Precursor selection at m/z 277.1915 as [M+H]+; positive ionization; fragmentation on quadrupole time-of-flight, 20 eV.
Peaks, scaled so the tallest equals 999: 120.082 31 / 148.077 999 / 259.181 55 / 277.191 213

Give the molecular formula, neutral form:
C16H24N2O2
Which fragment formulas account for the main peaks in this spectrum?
259.181 C16H23N2O+, 148.077 C9H10NO+, 120.082 C8H10N+
Name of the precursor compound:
N-{[(1S,2R)-2-hydroxycyclohexyl]methyl}-4-(pyridin-2-yl)butanamide
Structural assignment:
O=C(CCCc1ccccn1)NCC1CCCCC1O
